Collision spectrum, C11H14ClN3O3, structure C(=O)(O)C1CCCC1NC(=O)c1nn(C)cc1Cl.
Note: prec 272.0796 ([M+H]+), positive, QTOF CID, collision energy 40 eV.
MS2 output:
65.0387, 45
67.0543, 118
95.0494, 1000
143.0011, 629
CCS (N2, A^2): 154.9
